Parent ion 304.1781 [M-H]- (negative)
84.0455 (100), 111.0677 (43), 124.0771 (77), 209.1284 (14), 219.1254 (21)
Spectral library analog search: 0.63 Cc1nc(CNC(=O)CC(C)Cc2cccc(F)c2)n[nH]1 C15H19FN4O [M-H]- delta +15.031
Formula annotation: C15H23N5O2
Compound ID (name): rac-(1R,2S)-N-[(3-methyl-1H-1,2,4-triazol-5-yl)methyl]-2-(2-oxopyrrolidin-1-yl)cyclohexane-1-carboxamide
Give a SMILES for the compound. Cc1n[nH]c(CNC(=O)C2CCCCC2N2CCCC2=O)n1
Instrument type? Bruker timsTOF Pro 2
CE: 40 eV
Collision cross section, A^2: 173.5
